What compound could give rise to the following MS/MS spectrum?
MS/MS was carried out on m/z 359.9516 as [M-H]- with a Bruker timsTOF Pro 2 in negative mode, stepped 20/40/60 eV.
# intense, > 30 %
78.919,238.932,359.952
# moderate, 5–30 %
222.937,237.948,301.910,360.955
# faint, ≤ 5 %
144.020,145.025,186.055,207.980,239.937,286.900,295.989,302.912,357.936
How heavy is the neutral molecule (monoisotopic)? 360.9595
Precursor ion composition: C10H10BrF3NO3S-
Which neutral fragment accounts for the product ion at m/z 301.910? C3H6O
Any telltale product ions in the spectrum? 78.919 = bromide
Assigned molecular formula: C10H11BrF3NO3S
What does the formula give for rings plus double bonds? 4
Structural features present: alcohol, sulfonamide, benzene ring, trifluoromethyl, aryl bromide
Which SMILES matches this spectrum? CC(CO)NS(=O)(=O)c1ccc(Br)c(C(F)(F)F)c1
